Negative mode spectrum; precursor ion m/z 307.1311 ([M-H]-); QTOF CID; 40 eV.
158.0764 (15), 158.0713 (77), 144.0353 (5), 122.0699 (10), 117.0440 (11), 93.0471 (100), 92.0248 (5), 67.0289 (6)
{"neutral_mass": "308.1386", "candidate_formulas": "C16H16N6O (-0.6 ppm), C15H20N2O5 (+3.7 ppm), C13H17FN6O2 (-4.3 ppm), C15H23ClF2O2 (+9.5 ppm); 34 CHNOPSFCl formulas within 10 ppm", "formula": "C16H16N6O", "precursor_ion": "C16H15N6O-", "fragments": "144.0353 C8H4N2O-; 93.0471 C5H5N2-", "rdbe": "12", "smiles": "c1ccnc(-n2ncc(C(=O)NC3(c4ncc[nH]4)CC3)c2C)c1", "name": "N-[1-(1H-imidazol-2-yl)cyclopropyl]-5-methyl-1-(pyridin-2-yl)-1H-pyrazole-4-carboxamide"}
